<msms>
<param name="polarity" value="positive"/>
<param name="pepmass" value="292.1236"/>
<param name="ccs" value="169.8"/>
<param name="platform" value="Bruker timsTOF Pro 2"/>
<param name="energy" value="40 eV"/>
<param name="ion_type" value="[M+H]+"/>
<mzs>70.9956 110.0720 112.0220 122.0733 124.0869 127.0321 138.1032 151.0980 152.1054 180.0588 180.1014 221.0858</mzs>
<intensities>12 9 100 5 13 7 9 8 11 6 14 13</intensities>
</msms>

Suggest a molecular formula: C13H17N5OS. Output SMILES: Cc1nc(CN2CCN(c3cnn(C)c3)C(=O)C2)cs1.
